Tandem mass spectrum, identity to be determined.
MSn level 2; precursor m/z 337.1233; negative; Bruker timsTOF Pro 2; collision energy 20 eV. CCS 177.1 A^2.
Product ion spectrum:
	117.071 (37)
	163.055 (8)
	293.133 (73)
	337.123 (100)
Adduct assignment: [M-H]-. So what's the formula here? C16H22N2O4S. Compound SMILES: CC1CCN(S(=O)(=O)N2CC(C(=O)O)C(c3ccccc3)C2)C1.
